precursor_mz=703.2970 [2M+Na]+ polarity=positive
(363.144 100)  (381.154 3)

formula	C18H20N4O3
fragments	363.144 C18H20N4NaO3+
rdbe	11
instrument	Bruker timsTOF Pro 2
collision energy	stepped 20/40/60 eV
ccs	260.4
